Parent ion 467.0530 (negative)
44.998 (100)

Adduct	[M+HCOO]-
Formula	C18H16Cl2N4O4
Smiles	C(c1nonc1C)N1CCN(C(=O)c2cc(=O)c3cc(Cl)cc(Cl)c3o2)CC1
Instrument	Orbitrap ID-X
Collision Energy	NCE 15
